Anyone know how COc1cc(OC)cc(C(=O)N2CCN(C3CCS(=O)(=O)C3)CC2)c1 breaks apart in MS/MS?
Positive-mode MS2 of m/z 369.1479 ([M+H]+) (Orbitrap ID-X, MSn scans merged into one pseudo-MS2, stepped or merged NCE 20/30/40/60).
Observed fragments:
abundant [above 30% of base peak]: m/z 51.023 [C4H3+], 79.018 [C5H3O+], 95.049 [C6H7O+], 107.013, 122.036 [C7H6O2+], 155.070, 165.055 [C9H9O3+]
less abundant [5-30%]: m/z 66.046 [C5H6+], 77.038 [C6H5+], 79.054 [C6H7+], 92.026 [C6H4O+], 94.041 [C6H6O+], 125.059 [C7H9O2+], 137.060 [C8H9O2+], 369.147 [C17H25N2O5S+]
low abundance [below 5%]: m/z 53.039 [C4H5+], 65.039 [C5H5+], 93.033 [C6H5O+], 105.045 [C6H5N2+], 109.065 [C7H9O+]
